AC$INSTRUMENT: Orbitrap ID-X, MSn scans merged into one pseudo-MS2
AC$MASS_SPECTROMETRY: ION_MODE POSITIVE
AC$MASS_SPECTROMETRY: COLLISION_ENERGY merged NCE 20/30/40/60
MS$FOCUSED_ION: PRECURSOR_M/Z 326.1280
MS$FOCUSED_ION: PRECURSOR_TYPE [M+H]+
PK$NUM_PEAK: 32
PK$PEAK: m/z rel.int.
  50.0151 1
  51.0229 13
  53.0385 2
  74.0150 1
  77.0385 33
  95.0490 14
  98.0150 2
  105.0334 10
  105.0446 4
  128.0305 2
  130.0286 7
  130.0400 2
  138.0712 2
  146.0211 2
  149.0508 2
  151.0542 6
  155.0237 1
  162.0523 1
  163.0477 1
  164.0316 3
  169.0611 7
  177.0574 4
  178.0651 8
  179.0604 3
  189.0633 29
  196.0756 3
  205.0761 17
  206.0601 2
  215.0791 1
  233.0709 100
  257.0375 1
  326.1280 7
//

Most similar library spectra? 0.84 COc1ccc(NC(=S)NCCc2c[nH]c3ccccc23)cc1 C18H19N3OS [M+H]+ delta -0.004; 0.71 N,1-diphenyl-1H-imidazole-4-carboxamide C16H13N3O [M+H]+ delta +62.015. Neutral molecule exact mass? 325.1215. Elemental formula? C21H15N3O. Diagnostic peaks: 105.0334 = benzoyl, 77.0385 = phenyl. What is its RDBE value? 16. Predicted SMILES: N#Cc1ccc(C=Nc2ccccc2C(=O)Nc2ccccc2)cc1. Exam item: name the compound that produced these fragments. 2-[(4-cyanobenzylidene)amino]-N-phenylbenzamide.
